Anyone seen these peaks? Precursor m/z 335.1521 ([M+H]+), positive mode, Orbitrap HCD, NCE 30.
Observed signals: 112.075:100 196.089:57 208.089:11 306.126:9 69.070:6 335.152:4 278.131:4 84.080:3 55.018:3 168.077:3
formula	C18H23ClN2O2
precursor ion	C18H24ClN2O2+
smiles	CC1(C(=O)N2CCC(c3cccc(Cl)c3)CC2)CCC(=O)NC1
